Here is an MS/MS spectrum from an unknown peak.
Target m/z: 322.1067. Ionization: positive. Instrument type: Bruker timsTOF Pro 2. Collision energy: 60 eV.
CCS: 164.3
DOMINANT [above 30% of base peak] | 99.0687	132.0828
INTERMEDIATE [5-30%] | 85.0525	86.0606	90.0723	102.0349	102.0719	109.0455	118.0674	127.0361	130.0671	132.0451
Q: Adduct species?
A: [M+H]+
Q: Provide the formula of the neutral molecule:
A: C14H15F4NO3
Q: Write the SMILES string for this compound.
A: C1CN(C(=O)COc2ccccc2C(F)(F)F)CC(CF)O1
